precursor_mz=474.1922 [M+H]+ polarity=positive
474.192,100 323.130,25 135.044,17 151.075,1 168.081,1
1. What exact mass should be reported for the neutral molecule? 473.1863
2. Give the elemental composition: C26H24FN5O3
3. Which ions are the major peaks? 323.130 C18H16FN4O+; 135.044 C8H7O2+
4. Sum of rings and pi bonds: 17
5. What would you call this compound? N-[(2H-1,3-BENZODIOXOL-5-YL)METHYL]-1-[2-(4-FLUOROPHENYL)PYRAZOLO[1,5-A]PYRAZIN-4-YL]PIPERIDINE-3-CARBOXAMIDE
6. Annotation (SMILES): O=C(NCc1ccc2c(c1)OCO2)C1CCCN(c2nccn3nc(-c4ccc(F)cc4)cc23)C1
7. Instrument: Orbitrap ID-X
8. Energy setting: NCE 20%
